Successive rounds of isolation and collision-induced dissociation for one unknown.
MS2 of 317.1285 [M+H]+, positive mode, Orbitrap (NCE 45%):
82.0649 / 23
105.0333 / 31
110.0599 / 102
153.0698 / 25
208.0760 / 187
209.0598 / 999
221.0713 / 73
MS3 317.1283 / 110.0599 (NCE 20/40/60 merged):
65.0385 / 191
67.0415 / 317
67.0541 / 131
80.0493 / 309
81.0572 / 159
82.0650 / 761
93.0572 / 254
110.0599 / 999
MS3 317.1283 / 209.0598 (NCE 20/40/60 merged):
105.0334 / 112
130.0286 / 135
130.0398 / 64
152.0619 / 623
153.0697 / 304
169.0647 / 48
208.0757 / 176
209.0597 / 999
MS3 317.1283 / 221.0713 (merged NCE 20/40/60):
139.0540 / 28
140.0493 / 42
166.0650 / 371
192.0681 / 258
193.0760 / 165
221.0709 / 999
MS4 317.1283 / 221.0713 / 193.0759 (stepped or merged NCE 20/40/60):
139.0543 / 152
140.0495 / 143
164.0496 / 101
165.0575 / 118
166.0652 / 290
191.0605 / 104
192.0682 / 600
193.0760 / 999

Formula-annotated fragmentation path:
C20H17N2O2+, minus C6H8N2 gives C14H9O2+
C20H17N2O2+, minus C6H8O gives C14H9N2O+, minus CO gives C13H9N2+
Question: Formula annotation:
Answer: C20H16N2O2
Question: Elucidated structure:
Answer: n1cccc(CNC(=O)c2ccccc2C(=O)c2ccccc2)c1
Question: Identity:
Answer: 2-benzoyl-N-(3-pyridinylmethyl)benzamide
